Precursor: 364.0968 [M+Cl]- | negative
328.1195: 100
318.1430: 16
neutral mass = 329.1277
formula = C19H15N5O
fragments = 328.1195 C19H14N5O-
neutral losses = ClH (hydrogen chloride) to 328.1195
smiles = O=C(NCc1ccnc(-n2ccnc2)c1)c1cncc2ccccc12
instrument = Orbitrap ID-X
collision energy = NCE 20%
